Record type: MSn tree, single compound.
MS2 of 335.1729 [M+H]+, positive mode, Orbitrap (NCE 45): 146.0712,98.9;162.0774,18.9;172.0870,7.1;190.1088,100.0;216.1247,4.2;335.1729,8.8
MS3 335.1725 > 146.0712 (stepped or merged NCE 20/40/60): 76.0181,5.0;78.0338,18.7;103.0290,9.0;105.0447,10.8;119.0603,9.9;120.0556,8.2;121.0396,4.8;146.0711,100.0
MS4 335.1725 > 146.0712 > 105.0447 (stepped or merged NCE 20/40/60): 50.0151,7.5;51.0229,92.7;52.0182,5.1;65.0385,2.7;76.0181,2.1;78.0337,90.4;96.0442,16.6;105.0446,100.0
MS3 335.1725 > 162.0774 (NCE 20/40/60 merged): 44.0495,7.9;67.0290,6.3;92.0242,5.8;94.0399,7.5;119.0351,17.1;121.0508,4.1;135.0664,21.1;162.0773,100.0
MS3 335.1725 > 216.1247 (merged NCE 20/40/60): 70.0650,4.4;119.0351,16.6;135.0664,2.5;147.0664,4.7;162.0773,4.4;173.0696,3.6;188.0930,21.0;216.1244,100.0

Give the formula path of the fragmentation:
C17H19N8+ -(C9H11N5)-> C8H8N3+ -(C2H3N)-> C6H5N2+
C17H19N8+ -(C10H11N3)-> C7H8N5+
C17H19N8+ -(C6H5N3)-> C11H14N5+
- Write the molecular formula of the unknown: C17H18N8
- Inferred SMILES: CCn1cnc2c(N3CCN(c4ncccc4C#N)CC3)ncnc21
